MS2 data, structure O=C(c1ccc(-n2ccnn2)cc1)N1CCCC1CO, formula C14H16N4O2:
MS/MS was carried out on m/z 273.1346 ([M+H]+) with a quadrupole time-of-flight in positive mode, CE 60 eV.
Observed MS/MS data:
89.039	100 [C7H5+]
116.050	39 [C8H6N+]
104.026	38
75.024	26 [C6H3+]
76.031	19 [C6H4+]
144.045	9 [C9H6NO+]
74.016	6 [C6H2+]
